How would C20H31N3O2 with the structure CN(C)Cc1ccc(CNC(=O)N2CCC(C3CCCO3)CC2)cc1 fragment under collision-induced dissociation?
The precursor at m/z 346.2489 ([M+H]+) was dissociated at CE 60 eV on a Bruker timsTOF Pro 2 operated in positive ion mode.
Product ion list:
# > 30 %
91.0551 [C7H7+] 138.1285 [C9H16N+] 156.1392 [C9H18NO+]
# 5–30 %
79.0550 [C6H7+] 82.0659 [C5H8N+] 93.0709 [C7H9+] 95.0862 [C7H11+] 96.0817 [C6H10N+]
